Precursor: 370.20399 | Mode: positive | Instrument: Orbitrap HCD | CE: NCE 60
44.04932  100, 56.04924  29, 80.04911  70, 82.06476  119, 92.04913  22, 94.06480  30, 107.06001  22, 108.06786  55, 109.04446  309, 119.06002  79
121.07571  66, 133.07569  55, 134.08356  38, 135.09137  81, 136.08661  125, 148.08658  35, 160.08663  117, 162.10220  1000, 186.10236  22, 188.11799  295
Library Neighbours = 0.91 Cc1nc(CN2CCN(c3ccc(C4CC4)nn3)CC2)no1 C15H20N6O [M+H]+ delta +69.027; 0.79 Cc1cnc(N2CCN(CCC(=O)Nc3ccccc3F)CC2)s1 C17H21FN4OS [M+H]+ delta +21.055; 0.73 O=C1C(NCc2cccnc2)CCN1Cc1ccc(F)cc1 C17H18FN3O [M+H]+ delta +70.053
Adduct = [M+H]+
Candidate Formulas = C20H24FN5O (+0.6 ppm), C11H27N7O7 (-1.3 ppm), C19H31NO4S (-1.8 ppm), C18H29FN3O2P (-3.9 ppm), C19H28FNO5 (+4.2 ppm); 22 CHNOPSFCl formulas within 5 ppm
Formula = C20H24FN5O
Fragments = 188.11799 C11H14N3+, 162.10220 C9H12N3+, 109.04446 C7H6F+
Groups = amide, tertiary amine, benzene ring, piperazine, aryl fluoride
Smiles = O=C(CN1CCN(c2ccc(C3CC3)nn2)CC1)NCc1ccc(F)cc1
